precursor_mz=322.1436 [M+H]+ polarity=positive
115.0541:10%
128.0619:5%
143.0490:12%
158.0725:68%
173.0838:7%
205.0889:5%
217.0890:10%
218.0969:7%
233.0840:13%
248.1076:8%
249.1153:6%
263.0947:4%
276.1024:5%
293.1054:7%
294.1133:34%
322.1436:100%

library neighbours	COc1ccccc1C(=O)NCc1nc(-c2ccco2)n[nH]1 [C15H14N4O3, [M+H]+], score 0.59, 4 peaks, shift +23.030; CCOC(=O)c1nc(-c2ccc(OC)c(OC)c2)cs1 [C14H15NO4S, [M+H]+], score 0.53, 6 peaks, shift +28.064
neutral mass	321.1365
formula	C20H19NO3
neutral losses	C2H4 (ethylene) to 294.1133
smiles	CCOC(=O)c1cccc(Nc2cc(OC)cc3ccccc23)c1
name	CDC25B-IN-1
instrument	Orbitrap ID-X
collision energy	NCE 20/45/60 merged
